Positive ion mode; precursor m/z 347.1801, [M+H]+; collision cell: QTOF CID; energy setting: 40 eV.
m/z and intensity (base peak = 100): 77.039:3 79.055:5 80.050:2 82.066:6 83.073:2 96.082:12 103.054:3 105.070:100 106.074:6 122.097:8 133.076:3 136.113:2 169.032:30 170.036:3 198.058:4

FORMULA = C19H26N2O2S
SMILES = Cc1ccc(S(=O)(=O)N2CCC(n3c(C)ccc3C)CC2)c(C)c1
